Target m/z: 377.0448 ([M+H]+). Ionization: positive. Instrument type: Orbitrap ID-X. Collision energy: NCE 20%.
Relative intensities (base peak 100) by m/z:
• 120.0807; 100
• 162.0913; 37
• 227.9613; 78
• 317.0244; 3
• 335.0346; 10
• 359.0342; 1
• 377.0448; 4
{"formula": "C18H14Cl2N2O3", "smiles": "CC(=O)N(CN1C(=O)c2cc(Cl)c(Cl)cc2C1=O)c1ccccc1C"}
